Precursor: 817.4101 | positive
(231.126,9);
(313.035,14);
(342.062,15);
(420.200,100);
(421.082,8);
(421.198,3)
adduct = [2M+Na]+
formula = C21H27N5O3
rdbe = 11
groups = urea; benzene ring; pyrrolidine
smiles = Cn1c(C2C(C3CC3)CCN2C(=O)NCc2ccc3c(c2)COCC3)n[nH]c1=O
instrument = Bruker timsTOF Pro 2
collision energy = 40 eV
ccs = 268.2
